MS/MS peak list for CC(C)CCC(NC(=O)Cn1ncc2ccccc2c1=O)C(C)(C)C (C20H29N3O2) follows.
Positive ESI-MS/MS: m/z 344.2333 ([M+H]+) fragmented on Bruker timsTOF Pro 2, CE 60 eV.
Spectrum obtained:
77.039|0.082 <C6H5+>
103.042|0.033
104.026|0.028
104.050|0.216
129.046|0.057 <C8H5N2+>
130.030|0.078 <C8H4NO+>
132.045|0.704
159.056|1.000 <C9H7N2O+>
CCS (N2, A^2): 188.5
